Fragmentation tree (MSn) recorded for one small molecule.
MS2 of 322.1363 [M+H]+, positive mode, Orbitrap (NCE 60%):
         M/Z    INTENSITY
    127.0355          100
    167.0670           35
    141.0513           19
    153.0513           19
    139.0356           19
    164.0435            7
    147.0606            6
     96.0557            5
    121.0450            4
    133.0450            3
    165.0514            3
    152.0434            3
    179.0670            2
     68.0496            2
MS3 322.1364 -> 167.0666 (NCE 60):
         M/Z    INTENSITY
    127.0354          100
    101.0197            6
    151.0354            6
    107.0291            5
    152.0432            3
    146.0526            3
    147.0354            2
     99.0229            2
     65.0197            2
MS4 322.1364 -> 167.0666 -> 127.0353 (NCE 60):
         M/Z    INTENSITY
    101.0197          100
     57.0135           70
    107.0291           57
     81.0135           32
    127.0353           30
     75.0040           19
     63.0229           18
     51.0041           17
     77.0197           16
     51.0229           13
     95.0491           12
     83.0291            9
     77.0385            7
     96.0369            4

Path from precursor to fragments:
C16H18F2N3O2+ -(C6H9N3O2)-> C10H9F2+ -(C3H4)-> C7H5F2+
1. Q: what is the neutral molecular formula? C16H17F2N3O2
2. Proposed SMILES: Cn1cc(NC(=O)C2(c3ccc(F)cc3F)CCOCC2)cn1
